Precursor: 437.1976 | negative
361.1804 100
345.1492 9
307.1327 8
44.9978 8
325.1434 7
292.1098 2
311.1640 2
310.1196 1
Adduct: [M+HCOO]-
Formula: C22H29FO5
Precursor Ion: C23H30FO7-
Fragments: 361.1804 C21H26FO4-; 325.1434 C20H21O4-; 307.1327 C20H19O3-
Rdbe: 8
Class: Lipids and lipid-like molecules > Steroids and steroid derivatives > Hydroxysteroids
Smiles: C1=CC2(C)C(=CC1=O)CCC1C3CC(C)C(O)(C(=O)CO)C3(C)CC(O)C12F
Instrument: Orbitrap ID-X
Collision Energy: NCE 30
